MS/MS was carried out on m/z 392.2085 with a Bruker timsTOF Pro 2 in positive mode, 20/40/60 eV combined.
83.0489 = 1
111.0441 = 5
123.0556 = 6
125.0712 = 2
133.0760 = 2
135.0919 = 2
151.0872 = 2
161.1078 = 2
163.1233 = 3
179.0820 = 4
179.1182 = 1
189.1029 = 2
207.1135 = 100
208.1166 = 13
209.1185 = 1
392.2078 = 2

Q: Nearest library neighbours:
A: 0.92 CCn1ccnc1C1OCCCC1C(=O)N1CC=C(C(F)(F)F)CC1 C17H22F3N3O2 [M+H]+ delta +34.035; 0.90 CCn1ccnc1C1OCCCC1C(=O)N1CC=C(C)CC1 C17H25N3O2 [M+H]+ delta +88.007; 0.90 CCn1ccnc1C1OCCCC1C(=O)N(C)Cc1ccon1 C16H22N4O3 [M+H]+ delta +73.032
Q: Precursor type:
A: [M+H]+
Q: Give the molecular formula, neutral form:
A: C22H25N5O2
Q: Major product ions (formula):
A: 207.1135 C11H15N2O2+, 179.0820 C9H11N2O2+, 123.0556 C6H7N2O+, 111.0441 C6H7O2+
Q: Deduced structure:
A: CCn1ccnc1C1OCCCC1C(=O)Nc1cc(C)nc(-c2ccccc2)n1
